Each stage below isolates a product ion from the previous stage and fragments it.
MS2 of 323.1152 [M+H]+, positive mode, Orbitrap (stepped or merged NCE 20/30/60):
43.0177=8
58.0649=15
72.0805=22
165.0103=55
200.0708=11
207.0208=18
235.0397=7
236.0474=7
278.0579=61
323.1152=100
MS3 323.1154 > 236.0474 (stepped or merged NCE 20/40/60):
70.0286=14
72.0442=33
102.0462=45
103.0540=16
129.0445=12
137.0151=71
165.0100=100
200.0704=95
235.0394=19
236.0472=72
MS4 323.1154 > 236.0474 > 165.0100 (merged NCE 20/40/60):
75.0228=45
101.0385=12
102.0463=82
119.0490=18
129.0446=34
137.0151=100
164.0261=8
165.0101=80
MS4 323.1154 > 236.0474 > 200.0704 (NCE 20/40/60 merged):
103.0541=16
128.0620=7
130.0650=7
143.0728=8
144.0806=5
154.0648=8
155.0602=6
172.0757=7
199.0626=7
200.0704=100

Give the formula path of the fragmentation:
C16H20ClN2O3+ -(C4H9NO)-> C12H11ClNO2+ -(C3H5NO)-> C9H6ClO+
C16H20ClN2O3+ -(C4H9NO)-> C12H11ClNO2+ -(ClH)-> C12H10NO2+
Formula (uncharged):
C16H19ClN2O3
Write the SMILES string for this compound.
CC(=O)C1=C(O)C(=O)N(CCN(C)C)C1c1ccc(Cl)cc1
